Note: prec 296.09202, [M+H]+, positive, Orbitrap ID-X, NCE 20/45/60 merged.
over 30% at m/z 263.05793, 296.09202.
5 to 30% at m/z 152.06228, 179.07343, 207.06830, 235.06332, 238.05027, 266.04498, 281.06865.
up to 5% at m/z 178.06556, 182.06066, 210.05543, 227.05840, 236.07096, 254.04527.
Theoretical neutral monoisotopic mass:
295.0845
Calculated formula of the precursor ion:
C17H14NO4+
Major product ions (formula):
281.06865 C16H11NO4+, 266.04498 C15H8NO4+, 263.05793 C16H9NO3+, 238.05027 C14H8NO3+, 235.06332 C15H9NO2+, 207.06830 C14H9NO+
Formula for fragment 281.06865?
C16H11NO4+
Which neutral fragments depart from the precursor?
CH3 (a methyl radical) to 281.06865
Based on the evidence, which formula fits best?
C17H13NO4
Rings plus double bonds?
12
Class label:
Aristolactams
NP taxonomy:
Alkaloids / Tyrosine alkaloids
Which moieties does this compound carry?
lactam, phenol, methoxy, benzene ring
Library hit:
Piperolactam D
Which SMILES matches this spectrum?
COc1c(OC)c(O)c2c3c(cc4ccccc42)NC(=O)c13
